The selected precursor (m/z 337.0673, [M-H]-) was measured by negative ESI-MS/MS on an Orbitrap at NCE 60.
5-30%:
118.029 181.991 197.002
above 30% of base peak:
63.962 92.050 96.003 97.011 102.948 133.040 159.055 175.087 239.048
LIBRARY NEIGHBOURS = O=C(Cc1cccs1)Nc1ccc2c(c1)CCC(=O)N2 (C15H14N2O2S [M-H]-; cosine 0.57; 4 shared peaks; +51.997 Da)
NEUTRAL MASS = 338.0759
CANDIDATE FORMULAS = C17H19ClO3S (+0.7 ppm), C11H20ClN4O2PS (+3.7 ppm), C15H18N2O3S2 (-3.9 ppm); 55 CHNOPSFCl formulas within 5 ppm
FORMULA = C15H18N2O3S2
SMILES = CC(C)NS(=O)(=O)c1ccc(NC(=O)Cc2cccs2)cc1
